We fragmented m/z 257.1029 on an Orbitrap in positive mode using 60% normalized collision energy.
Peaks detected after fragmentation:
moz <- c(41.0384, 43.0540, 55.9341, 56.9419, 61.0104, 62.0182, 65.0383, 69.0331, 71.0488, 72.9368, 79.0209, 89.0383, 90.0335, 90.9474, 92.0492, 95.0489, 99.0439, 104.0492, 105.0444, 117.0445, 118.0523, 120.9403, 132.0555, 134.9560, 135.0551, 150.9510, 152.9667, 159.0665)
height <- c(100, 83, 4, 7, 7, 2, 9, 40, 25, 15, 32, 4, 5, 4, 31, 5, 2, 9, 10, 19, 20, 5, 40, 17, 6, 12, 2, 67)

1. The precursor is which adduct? [M+H]+
2. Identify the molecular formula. C13H12N4O2
3. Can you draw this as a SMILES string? c1ccc2c(-c3noc(C4CCOC4)n3)n[nH]c2c1
